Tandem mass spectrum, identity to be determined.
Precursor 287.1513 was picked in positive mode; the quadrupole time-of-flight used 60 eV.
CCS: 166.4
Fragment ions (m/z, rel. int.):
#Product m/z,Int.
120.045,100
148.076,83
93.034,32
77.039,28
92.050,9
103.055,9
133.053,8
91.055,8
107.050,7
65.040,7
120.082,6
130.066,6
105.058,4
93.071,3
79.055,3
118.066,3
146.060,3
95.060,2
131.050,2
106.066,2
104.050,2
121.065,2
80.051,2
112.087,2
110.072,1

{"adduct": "[M+H]+", "precursor_ion": "C15H19N4O2+", "fragments": "148.076 C9H10NO+; 133.053 C6H5N4+; 120.045 C7H6NO+; 103.055 C8H7+; 93.034 C6H5O+; 92.050 C6H6N+; 91.055 C7H7+; 77.039 C6H5+", "diagnostic_ions": "77.039 = phenyl", "formula": "C15H18N4O2", "rdbe": "9", "name": "2-(3,4-dihydro-2H-1,4-benzoxazin-4-yl)-N-(1,3-dimethyl-1H-pyrazol-5-yl)acetamide", "smiles": "c1cccc2c1OCCN2CC(=O)Nc1cc(C)nn1C"}
